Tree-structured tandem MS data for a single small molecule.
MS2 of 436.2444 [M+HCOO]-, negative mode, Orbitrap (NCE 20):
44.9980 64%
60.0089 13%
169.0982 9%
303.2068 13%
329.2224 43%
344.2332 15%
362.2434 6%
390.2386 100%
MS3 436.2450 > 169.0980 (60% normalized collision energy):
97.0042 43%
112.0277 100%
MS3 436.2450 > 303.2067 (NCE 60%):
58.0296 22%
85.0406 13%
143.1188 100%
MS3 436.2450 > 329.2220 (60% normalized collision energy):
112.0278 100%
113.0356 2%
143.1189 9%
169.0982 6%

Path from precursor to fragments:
C22H34N3O6- -(C14H21NO4)-> C8H13N2O2-
C22H34N3O6- -(C4H7NO4)-> C18H27N2O2-
C22H34N3O6- -(C2H5NO4)-> C20H29N2O2-
{"formula": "C21H33N3O4", "smiles": "CNC(=O)C(NC(=O)C(CCCc1ccccc1)C(C)N(O)C=O)C(C)(C)C"}
